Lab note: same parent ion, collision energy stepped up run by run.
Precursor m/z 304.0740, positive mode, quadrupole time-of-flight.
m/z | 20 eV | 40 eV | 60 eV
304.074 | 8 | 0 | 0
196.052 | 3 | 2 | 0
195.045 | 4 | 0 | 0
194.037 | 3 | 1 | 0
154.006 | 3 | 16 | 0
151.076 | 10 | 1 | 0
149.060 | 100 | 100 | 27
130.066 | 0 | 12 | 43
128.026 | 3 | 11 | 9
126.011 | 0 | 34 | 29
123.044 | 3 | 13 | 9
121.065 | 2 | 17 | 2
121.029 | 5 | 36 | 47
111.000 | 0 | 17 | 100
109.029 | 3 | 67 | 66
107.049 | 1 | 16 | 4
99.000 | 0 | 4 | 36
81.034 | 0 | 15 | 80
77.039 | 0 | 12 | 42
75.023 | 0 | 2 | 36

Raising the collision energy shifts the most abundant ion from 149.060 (C9H9O2+) to 111.000 (C6H4Cl+).
Name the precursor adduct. [M+H]+. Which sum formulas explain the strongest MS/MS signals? 154.006 C7H5ClNO+, 149.060 C9H9O2+, 130.066 C9H8N+, 128.026 C6H7ClN+, 126.011 C6H5ClN+, 123.044 C7H7O2+, 121.065 C8H9O+, 121.029 C7H5O2+. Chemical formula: C16H14ClNO3. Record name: N-(3-chlorophenyl)-3-methyl-2,3-dihydro-1,4-benzodioxine-2-carboxamide. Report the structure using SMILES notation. CC1Oc2ccccc2OC1C(=O)Nc1cccc(Cl)c1.
